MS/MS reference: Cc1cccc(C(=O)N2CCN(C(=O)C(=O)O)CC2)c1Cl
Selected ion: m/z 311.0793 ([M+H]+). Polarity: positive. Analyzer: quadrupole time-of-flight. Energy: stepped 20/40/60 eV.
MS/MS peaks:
* 153.012:100 [C8H6ClO+]
* 125.017:51 [C7H6Cl+]
* 153.006:17
* 89.039:9 [C7H5+]
* 125.012:8
* 99.001:5
* 90.045:5
* 267.094:4 [C13H16ClN2O2+]
* 186.090:3
* 239.098:2 [C12H16ClN2O+]
